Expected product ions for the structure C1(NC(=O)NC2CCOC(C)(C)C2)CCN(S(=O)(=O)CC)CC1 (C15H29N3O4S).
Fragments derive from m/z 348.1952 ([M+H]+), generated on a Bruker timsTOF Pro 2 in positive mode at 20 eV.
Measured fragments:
236.107 -> I=100
193.101 -> I=98
219.081 -> I=70
348.196 -> I=40
176.075 -> I=25
292.133 -> I=22
130.124 -> I=19
113.097 -> I=15
95.087 -> I=12
74.061 -> I=6
Ion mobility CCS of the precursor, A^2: 177.2
